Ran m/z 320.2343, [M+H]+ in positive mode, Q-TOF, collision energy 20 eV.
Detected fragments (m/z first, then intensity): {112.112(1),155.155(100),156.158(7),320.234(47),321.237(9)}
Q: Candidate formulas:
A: C11H29N9S (+1.1 ppm), C18H29N3O2 (+3.3 ppm), C15H33N3O2S (-7.3 ppm), C23H29N (-9.3 ppm); 10 CHNOPSFCl formulas within 10 ppm
Q: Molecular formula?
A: C18H29N3O2
Q: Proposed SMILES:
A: CCOc1ccc(NC(=O)C(C(C)C)N2CCN(C)CC2)cc1
Q: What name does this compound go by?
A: N-(4-ethoxyphenyl)-3-methyl-2-(4-methylpiperazin-1-yl)butanamide
